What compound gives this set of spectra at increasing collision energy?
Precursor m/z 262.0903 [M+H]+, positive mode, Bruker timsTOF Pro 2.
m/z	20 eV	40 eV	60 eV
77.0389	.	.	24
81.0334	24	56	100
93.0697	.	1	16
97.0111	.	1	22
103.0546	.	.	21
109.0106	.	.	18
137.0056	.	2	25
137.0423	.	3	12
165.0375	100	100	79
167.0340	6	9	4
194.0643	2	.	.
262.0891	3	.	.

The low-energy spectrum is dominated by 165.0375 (C9H9OS+), the high-energy spectrum by 81.0334 (C5H5O+).
Question: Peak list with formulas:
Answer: 165.0375 C9H9OS+; 137.0423 C8H9S+; 137.0056 C7H5OS+; 109.0106 C6H5S+; 97.0111 C5H5S+; 81.0334 C5H5O+
Question: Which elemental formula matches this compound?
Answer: C14H15NO2S
Question: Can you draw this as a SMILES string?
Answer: O=C(NCc1ccco1)c1cc2c(s1)CCCC2
